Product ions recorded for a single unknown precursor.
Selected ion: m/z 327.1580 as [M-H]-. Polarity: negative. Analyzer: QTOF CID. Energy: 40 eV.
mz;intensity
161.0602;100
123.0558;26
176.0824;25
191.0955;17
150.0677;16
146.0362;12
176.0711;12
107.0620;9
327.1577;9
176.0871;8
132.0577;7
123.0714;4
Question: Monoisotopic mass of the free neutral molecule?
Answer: 328.1648
Question: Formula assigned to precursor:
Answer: C16H19N6O2-
Question: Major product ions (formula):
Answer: 191.0955 C9H11N4O-, 176.0824 C9H10N3O-, 150.0677 C7H8N3O-, 146.0362 C7H4N3O-, 123.0558 C6H7N2O-
Question: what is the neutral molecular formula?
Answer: C16H20N6O2
Question: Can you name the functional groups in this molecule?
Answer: amide; lactam; pyrazole; pyrimidine
Question: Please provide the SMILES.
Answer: C1(=O)CC(NC(=O)c2cc(C)nc(C)n2)C(c2ccnn2C)N1C
Question: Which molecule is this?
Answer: 2,6-dimethyl-N-[(2R,3R)-1-methyl-2-(1-methyl-1H-pyrazol-5-yl)-5-oxopyrrolidin-3-yl]pyrimidine-4-carboxamide
